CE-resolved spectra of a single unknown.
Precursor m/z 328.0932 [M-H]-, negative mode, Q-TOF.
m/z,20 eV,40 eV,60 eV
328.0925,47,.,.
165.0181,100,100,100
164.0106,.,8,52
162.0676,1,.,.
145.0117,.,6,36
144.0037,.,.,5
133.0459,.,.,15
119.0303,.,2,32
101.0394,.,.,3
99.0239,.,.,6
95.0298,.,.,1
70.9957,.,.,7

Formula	C17H16FN3OS
Smiles	c12nccn1CC(NC(=O)c1sc3cccc(F)c3c1C)CC2
